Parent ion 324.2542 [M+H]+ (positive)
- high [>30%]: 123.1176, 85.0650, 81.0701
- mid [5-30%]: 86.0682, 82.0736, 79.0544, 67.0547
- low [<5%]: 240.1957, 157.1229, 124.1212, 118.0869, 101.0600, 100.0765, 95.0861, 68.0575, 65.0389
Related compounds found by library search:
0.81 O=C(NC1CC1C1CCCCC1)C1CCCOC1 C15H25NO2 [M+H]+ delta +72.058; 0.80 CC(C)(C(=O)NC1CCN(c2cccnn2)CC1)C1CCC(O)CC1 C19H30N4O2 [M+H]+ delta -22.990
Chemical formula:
C19H33NO3
Proposed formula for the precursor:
C19H34NO3+
Putative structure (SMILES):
C1(COC(C(=O)NC(C)C2CC3CCC2C3)C(C)C)CCCO1
Instrument:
Bruker timsTOF Pro 2
CE:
40 eV
Collision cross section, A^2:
183.4
